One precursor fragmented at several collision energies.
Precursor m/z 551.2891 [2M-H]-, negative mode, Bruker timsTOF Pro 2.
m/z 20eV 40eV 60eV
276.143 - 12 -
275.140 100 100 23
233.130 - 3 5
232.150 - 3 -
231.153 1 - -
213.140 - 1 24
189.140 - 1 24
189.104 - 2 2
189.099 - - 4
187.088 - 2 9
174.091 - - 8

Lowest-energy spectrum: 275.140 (C15H19N2O3-) on top. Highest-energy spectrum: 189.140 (C12H17N2-) on top.
Composition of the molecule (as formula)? C15H20N2O3. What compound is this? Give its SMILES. CCC(C(=O)O)N1CCc2c(cccc2NC(C)=O)C1.
